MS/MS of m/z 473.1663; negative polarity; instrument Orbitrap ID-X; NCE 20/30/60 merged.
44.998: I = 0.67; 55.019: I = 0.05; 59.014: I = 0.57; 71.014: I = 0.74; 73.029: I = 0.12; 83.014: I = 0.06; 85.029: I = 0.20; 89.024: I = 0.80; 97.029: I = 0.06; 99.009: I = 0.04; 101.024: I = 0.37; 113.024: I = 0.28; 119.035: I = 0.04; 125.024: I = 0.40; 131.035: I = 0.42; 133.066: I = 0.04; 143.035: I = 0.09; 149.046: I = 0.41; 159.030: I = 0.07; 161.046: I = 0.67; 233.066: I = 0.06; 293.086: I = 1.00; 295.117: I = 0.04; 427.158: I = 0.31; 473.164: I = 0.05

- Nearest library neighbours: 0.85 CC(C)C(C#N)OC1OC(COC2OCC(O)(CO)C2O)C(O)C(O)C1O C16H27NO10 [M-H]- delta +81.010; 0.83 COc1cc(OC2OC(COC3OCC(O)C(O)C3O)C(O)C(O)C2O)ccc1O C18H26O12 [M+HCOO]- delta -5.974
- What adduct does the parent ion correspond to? [M+HCOO]-
- Possible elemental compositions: C13H29Cl2F3N6O2 (0.0 ppm), C20H28O10 (-0.4 ppm), C14H29N4O9P (+2.1 ppm); 85 CHNOPSFCl formulas within 5 ppm
- Formula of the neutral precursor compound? C20H28O10
- Precursor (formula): C21H29O12-
- Exercise: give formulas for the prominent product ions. 293.086 C11H17O9-; 161.046 C6H9O5-; 149.046 C5H9O5-; 131.035 C5H7O4-; 89.024 C3H5O3-; 71.014 C3H3O2-; 59.014 C2H3O2-; 44.998 CHO2-
- Determine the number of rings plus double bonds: 7
- Class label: Fatty acyl glycosides
- Proposed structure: OCC1OC(OCC2OC(OCC=Cc3ccccc3)C(O)C(O)C2O)C(O)C1O
- Compound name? Rosarin
